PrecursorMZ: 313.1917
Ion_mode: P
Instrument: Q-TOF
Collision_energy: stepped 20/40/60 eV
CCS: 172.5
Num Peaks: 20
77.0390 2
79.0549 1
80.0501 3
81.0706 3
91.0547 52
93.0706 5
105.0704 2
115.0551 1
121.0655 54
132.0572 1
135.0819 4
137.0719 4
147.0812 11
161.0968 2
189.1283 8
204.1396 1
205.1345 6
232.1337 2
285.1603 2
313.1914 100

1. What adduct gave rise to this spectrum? [M+H]+
2. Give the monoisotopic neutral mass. 312.1838
3. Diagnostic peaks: 91.0547 = benzyl/tropylium
4. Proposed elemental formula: C19H24N2O2
5. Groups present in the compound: amide; methoxy; nitrile; benzene ring; piperidine
6. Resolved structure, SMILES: COc1ccccc1CC1CCCN(C(=O)C2(C#N)CCC2)C1
